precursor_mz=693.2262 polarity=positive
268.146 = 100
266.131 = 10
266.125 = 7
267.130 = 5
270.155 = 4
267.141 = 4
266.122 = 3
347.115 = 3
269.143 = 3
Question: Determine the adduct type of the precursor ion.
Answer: [2M+H]+
Question: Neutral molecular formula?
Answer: C16H18N4O3S
Question: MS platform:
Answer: Bruker timsTOF Pro 2
Question: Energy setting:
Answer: 60 eV
Question: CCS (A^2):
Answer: 236.1
